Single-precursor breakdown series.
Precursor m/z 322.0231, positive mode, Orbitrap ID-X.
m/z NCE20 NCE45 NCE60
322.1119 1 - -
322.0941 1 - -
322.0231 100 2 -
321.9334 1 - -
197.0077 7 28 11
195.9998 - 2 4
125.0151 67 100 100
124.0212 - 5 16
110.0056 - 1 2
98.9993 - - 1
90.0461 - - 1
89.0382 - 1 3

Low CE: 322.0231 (C14H13ClN3S2+) most intense. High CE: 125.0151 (C7H6Cl+) most intense.
adduct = [M+H]+
formula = C14H12ClN3S2
smiles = Cn1c(SCc2ccccc2Cl)nnc1-c1cccs1
